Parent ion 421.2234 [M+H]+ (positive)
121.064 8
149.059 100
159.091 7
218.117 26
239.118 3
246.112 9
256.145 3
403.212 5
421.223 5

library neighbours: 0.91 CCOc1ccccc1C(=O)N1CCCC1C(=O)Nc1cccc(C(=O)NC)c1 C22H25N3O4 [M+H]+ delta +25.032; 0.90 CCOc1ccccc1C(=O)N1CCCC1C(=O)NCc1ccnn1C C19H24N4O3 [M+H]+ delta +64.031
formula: C24H28N4O3
fragments: 246.112 C14H16NO3+; 218.117 C13H16NO2+; 159.091 C10H11N2+; 149.059 C9H9O2+; 121.064 C8H9O+
smiles: CCOc1ccccc1C(=O)N1CCCC1C(=O)NCc1nc2ccccc2n1CC
instrument: Orbitrap ID-X
collision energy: NCE 30
